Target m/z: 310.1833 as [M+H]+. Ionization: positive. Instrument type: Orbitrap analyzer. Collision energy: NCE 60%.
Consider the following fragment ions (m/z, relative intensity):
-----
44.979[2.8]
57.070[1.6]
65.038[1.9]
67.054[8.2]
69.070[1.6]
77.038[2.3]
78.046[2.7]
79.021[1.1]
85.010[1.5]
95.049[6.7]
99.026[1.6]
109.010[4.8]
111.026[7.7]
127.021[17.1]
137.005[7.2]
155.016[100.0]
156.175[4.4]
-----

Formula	C17H27NO2S
Smiles	c1(CN2CCCC(C(C)(C)C)CC2)cc(C(=O)O)sc1C
